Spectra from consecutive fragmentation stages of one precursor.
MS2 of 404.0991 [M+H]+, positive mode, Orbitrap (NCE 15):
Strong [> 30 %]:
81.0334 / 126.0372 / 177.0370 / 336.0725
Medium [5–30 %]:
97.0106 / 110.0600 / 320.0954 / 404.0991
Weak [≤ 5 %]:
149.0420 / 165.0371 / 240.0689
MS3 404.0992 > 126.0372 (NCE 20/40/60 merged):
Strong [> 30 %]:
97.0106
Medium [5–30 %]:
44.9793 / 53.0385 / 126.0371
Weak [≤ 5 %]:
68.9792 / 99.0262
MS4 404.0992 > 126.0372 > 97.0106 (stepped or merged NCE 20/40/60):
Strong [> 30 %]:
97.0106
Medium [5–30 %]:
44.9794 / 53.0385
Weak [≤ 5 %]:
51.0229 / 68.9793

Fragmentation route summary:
C20H22NO4S2+ -(C14H14O4S)-> C6H8NS+ -(CH3N)-> C5H5S+
Q: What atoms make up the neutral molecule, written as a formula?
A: C20H21NO4S2
Q: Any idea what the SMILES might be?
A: CS(=O)(=O)c1ccc(CCC(=O)N(Cc2ccsc2)Cc2ccco2)cc1
